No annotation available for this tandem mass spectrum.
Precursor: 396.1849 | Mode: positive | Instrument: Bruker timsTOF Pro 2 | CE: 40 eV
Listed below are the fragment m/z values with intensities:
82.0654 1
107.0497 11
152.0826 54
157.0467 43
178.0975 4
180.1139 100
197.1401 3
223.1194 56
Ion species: [M+H]+. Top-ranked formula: C18H23F2N5O3. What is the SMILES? O=C(NCCCn1nc2n(c1=O)CCCC2)NCc1ccc(OC(F)F)cc1.
